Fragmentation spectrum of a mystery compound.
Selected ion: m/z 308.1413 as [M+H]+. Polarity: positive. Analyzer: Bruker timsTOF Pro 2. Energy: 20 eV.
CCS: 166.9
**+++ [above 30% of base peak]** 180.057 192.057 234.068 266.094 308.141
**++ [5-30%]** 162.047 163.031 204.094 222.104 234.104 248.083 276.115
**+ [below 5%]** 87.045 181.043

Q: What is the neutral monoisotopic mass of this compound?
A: 307.1332
Q: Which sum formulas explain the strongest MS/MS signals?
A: 266.094 C12H13FN3O3+; 234.068 C11H9FN3O2+; 192.057 C9H7FN3O+
Q: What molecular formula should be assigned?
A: C15H18FN3O3
Q: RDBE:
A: 8
Q: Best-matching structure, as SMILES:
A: COC(=O)CCN(C(=O)c1nc2ccccn2c1F)C(C)C
Q: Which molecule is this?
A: methyl 3-(1-{3-fluoroimidazo[1,2-a]pyridin-2-yl}-N-(propan-2-yl)formamido)propanoate
